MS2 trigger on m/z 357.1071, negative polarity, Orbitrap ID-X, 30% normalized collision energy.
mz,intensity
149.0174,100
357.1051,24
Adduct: [M-H]-
Formula: C22H18N2OS
Class: Diphenylmethanes
Smiles: O=C(CC(c1ccccc1)c1ccccc1)Nc1nc2ccccc2s1
Name: IGS-1.76
